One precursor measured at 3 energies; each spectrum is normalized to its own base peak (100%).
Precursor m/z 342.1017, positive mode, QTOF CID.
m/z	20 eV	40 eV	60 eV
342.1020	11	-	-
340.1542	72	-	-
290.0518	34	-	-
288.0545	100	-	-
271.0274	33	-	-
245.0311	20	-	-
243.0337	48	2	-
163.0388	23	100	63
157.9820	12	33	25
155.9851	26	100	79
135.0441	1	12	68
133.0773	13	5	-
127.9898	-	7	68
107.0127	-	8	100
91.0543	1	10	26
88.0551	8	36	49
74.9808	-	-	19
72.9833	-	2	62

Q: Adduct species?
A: [M+H]+
Q: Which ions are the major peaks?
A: 288.0545 C11H12ClFN3O3+; 243.0337 C10H9ClFN2O2+; 155.9851 C6H3ClNO2+; 133.0773 C5H10FN2O+; 127.9898 C5H3ClNO+; 88.0551 C4H7FN+
Q: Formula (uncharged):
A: C15H17ClFN3O3
Q: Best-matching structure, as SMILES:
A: NC(=O)C1CC(F)CN1C(=O)c1cnc(OCC2CC2)c(Cl)c1
